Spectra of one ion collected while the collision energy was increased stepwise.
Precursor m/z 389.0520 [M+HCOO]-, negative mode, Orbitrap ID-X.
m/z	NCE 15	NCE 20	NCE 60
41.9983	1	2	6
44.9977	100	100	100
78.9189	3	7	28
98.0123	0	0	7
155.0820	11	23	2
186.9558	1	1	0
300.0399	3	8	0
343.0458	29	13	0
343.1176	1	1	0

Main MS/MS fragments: 343.0458 C14H17BrFN2O2-; 155.0820 C7H11N2O2-; 78.9189 Br-. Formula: C14H18BrFN2O2. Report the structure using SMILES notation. CC(C)CN(CC(N)=O)C(=O)c1cc(F)cc(Br)c1C.
